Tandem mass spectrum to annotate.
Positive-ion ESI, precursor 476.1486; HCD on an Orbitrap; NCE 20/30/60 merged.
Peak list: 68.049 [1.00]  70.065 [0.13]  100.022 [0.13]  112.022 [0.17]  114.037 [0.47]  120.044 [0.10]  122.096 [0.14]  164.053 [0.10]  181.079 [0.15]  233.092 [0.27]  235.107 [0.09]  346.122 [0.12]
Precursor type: [M+H]+. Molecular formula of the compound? C22H25N3O7S. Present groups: carboxylic acid; amide; lactam; alcohol; secondary amine; thioether; benzene ring. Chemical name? Ertapenem. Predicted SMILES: CC(O)C1C(=O)N2C(C(=O)O)=C(SC3CNC(C(=O)Nc4cccc(C(=O)O)c4)C3)C(C)C12.
